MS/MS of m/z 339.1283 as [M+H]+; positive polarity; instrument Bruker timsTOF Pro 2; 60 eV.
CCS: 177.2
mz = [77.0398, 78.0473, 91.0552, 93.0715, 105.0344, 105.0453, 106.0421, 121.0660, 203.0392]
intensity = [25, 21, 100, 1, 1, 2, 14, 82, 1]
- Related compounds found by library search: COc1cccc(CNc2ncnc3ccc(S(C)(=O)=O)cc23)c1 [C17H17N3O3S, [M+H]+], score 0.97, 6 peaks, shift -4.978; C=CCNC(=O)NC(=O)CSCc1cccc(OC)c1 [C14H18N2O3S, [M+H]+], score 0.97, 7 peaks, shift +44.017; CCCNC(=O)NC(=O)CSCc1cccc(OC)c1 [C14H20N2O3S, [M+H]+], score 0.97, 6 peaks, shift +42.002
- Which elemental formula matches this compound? C18H18N4OS
- Which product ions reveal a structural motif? 91.0552 = benzyl/tropylium, 77.0398 = phenyl
- Any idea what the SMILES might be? C(C=C)n1c(SCc2cccc(OC)c2)nnc1-c1ccccn1
- Compound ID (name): 2-(5-{[(3-methoxyphenyl)methyl]sulfanyl}-4-(prop-2-en-1-yl)-4H-1,2,4-triazol-3-yl)pyridine
